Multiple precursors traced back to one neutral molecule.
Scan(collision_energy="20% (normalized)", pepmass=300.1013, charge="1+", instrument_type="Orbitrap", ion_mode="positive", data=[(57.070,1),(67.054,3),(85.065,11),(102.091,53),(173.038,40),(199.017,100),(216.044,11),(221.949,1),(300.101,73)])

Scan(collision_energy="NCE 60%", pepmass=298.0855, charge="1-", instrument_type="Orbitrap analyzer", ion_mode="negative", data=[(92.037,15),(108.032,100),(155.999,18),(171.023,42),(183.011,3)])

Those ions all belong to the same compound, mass 299.0940 from 300.1013 as [M+H]+, 299.0928 from 298.0855 as [M-H]-.
FORMULA	C12H17N3O4S
FRAGMENTS	from the [M-H]- precursor, 171.023 C6H7N2O2S-; 155.999 C5H4N2O2S-; 108.032 C5H4N2O-; 92.037 C5H4N2-
SMILES	C1CC(NC(=O)Nc2ccc(S(C)(=O)=O)nc2)CCO1
